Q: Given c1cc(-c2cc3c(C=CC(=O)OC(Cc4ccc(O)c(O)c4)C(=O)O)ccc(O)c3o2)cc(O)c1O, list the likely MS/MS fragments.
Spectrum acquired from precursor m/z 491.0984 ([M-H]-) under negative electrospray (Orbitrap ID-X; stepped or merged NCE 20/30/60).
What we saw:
| m/z | rel. int. |
|---|---|
| 72.993 | 73 |
| 109.029 | 42 |
| 135.045 | 172 |
| 197.045 | 135 |
| 221.060 | 41 |
| 237.055 | 81 |
| 247.039 | 53 |
| 248.047 | 42 |
| 265.050 | 116 |
| 293.044 | 999 |
| 311.055 | 61 |
| 491.096 | 248 |
